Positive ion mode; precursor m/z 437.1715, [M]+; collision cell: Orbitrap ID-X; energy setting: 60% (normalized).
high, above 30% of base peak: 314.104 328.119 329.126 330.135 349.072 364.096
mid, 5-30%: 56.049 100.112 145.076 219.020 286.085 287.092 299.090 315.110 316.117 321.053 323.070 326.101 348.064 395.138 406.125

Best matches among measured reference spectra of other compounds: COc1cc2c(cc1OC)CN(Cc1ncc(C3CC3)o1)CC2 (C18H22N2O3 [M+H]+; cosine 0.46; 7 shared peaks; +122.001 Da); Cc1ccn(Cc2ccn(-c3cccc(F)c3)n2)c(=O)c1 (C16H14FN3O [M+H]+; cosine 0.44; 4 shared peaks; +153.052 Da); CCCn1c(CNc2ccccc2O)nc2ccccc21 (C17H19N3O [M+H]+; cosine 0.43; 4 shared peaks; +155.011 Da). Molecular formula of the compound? C22H24ClN7O. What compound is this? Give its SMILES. CNC(=O)c1ccccc1Nc1nc(Nc2ccc(N3CCNCC3)cc2)ncc1Cl.
